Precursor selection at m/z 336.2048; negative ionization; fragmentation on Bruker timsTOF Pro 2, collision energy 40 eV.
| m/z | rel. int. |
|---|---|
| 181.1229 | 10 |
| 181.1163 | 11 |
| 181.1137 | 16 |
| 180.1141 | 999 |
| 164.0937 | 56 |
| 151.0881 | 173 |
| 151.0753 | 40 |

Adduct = [M-H]-
Formula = C16H27N5O3
Fragments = 180.1141 C9H14N3O-, 151.0881 C8H11N2O-
Smiles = CCc1n[nH]c(=O)c(CNC(=O)NCCN2CCOCC2)c1CC
Name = 3-[(5,6-diethyl-3-oxo-2,3-dihydropyridazin-4-yl)methyl]-1-[2-(morpholin-4-yl)ethyl]urea
